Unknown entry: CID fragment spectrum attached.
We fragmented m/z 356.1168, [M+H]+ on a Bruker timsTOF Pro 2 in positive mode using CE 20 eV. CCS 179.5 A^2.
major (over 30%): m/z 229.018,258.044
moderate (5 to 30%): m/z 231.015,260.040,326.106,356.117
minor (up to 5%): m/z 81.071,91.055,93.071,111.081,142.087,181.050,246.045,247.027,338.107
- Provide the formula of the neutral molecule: C16H21NO6S
- Can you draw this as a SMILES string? COc1ccc(CC(=O)O)cc1S(=O)(=O)N1CCC2(CCO2)CC1
